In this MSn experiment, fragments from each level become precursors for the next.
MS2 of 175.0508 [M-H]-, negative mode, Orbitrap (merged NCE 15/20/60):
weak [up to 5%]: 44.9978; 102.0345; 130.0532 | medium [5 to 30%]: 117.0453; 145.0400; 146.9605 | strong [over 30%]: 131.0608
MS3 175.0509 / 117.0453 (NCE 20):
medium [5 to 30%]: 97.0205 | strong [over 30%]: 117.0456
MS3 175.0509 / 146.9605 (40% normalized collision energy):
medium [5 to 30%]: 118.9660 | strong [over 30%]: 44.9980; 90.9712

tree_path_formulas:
C9H7N2O2-, minus C2H2O2 gives C7H5N2-
1. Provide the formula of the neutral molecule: C9H8N2O2
2. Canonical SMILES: O=C(O)Cc1[nH]nc2ccccc12
3. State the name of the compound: 2-(1H-indazol-3-yl)acetic acid
